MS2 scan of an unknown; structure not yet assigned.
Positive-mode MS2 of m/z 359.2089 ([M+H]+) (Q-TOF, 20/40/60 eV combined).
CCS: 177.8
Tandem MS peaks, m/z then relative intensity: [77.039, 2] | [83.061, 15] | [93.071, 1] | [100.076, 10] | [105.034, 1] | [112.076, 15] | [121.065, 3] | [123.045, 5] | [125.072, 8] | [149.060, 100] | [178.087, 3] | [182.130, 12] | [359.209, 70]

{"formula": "C19H26N4O3", "smiles": "CN1CCOC(CNCc2ccc3c(c2)OCCO3)C1c1cncn1C"}
